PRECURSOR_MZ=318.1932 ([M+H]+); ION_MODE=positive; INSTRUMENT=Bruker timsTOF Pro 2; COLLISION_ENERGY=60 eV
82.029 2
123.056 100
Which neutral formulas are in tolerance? C16H23N5O2 (+2.4 ppm), C16H31NOS2 (+3.8 ppm), C10H25F2N5O4 (-4.8 ppm), C13H27N5O2S (-8.3 ppm); 15 CHNOPSFCl formulas within 10 ppm
State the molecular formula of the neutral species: C16H23N5O2
For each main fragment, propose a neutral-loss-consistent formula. 123.056 C6H7N2O+
Detected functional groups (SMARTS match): amide, piperidine, pyrazole
Give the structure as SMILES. Cc1nn(C)cc1C(=O)N1CCCC(c2noc(C(C)C)n2)C1
Annotated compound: 1-(1,3-dimethyl-1H-pyrazole-4-carbonyl)-3-[5-(propan-2-yl)-1,2,4-oxadiazol-3-yl]piperidine
